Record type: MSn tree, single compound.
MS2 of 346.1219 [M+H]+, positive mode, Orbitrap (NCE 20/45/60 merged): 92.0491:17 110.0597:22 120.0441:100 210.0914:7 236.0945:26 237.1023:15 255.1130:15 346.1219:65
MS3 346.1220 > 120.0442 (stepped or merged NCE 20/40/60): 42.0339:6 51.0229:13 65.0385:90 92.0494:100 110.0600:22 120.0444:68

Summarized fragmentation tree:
C17H20N3O3S+ -(C10H14N2O2S)-> C7H6NO+
Question: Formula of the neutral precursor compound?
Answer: C17H19N3O3S
Question: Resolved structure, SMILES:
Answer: CN(C)S(=O)(=O)c1ccc2c(c1)N(C(=O)c1ccc(C)nc1)CC2
